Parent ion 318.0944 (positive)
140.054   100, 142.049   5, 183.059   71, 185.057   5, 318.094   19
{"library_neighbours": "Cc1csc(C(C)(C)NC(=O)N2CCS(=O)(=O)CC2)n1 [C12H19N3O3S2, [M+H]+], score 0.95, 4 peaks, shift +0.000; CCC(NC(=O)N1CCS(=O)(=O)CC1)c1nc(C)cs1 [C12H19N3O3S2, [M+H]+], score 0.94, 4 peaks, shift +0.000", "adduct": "[M+H]+", "neutral_mass": "317.0868", "formula": "C12H19N3O3S2", "fragments": "183.059 C8H11N2OS+; 140.054 C7H10NS+", "smiles": "CCC(C)(NC(=O)N1CCS(=O)(=O)CC1)c1nccs1", "instrument": "Bruker timsTOF Pro 2", "collision_energy": "20 eV", "ccs": "165.6"}
